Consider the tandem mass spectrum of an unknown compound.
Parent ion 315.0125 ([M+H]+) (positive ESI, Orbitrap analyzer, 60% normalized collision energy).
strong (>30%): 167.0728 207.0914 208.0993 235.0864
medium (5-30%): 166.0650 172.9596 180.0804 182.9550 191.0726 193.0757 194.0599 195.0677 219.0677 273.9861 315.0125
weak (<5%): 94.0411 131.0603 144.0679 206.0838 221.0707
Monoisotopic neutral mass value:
314.0055
Report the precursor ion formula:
C15H12BrN2O+
Which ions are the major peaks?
235.0864 C15H11N2O+, 208.0993 C14H12N2+, 207.0914 C14H11N2+
Which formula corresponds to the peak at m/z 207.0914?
C14H11N2+
What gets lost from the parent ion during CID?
BrH (hydrogen bromide) to 235.0864
What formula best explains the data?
C15H11BrN2O
Number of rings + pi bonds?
11
Functional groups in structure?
benzene ring; pyrazole; aryl bromide
Give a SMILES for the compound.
Cc1nn(-c2ccc(Br)cc2)c2c(=O)ccccc12
